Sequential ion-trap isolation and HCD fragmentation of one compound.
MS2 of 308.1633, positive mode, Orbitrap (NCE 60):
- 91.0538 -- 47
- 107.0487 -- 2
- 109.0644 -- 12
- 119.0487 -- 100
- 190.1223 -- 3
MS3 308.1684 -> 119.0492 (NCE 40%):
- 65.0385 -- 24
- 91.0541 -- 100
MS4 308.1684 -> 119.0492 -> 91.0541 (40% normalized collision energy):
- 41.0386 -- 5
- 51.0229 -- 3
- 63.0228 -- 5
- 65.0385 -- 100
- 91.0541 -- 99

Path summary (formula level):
C20H22NO2+ -(C12H15NO)-> C8H7O+ -(CO)-> C7H7+
Q: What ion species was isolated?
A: [M+H]+
Q: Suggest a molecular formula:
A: C20H21NO2
Q: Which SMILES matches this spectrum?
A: CC1=CC(C)(C)Nc2ccc(OC(=O)c3cccc(C)c3)cc21
